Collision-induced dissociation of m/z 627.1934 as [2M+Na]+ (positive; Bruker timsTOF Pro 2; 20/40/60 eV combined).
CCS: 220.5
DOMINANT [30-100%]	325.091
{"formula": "C14H14N4O4"}
